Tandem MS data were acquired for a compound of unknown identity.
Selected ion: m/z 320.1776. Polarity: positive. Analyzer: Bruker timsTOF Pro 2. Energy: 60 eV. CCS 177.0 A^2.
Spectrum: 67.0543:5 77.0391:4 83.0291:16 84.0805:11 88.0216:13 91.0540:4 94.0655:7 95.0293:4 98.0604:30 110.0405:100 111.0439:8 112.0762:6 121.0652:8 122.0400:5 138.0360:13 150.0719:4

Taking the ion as [M+H]+, the neutral mass is 320.1776 - 1.0073 = 319.1703 Da.
There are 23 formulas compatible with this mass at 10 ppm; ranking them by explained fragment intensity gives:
C17H22FN3O2 +2.3 ppm, 95%
C10H19F2N9O +7.1 ppm, 95%
C12H25N5O3S +7.9 ppm, 93%
In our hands C17H22FN3O2 and C10H19F2N9O covered the product ions equally; we went with C17H22FN3O2 (+2.3 ppm, RDBE 8).
Can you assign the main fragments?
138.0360 C7H5FNO+, loss of C10H18N2O
112.0762 C6H10NO+, loss of C11H13FN2O
110.0405 C6H5FN+, loss of C11H18N2O2
98.0604 C5H8NO+, loss of C12H15FN2O
94.0655 C6H8N+, loss of C11H15FN2O2
84.0805 C5H10N+, loss of C12H13FN2O2; tetrahydropyridinium (piperidine type)
67.0543 C5H7+, loss of C12H16FN3O2
Likely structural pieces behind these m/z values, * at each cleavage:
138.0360 *C(=O)Nc1ccc(F)cc1
110.0405 *Nc1ccc(F)cc1
98.0604 *C(=O)N1CCCC1
94.0655 *Nc1ccc(*)cc1
The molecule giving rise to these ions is O=C(Nc1ccc(F)cc1)C1CCN(C(=O)N2CCCC2)CC1 (C17H22FN3O2).
